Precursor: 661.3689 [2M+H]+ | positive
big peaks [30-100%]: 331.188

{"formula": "C16H22N6O2", "instrument": "Bruker timsTOF Pro 2", "collision_energy": "40 eV", "ccs": "254.2"}
